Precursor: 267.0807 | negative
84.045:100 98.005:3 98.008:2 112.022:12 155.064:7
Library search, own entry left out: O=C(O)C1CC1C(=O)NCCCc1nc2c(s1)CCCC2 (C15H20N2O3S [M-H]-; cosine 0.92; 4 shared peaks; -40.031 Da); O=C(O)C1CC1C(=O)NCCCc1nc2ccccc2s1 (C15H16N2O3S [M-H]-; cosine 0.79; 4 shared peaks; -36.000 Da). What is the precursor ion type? [M-H]-. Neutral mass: 268.0882. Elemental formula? C12H16N2O3S. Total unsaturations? 6. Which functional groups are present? carboxylic acid; amide; thiazole. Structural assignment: Cc1csc(CCCNC(=O)C2(C(=O)O)CC2)n1. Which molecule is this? 1-{[3-(4-methyl-1,3-thiazol-2-yl)propyl]carbamoyl}cyclopropane-1-carboxylic acid. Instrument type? Bruker timsTOF Pro 2. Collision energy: 40 eV. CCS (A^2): 169.7.
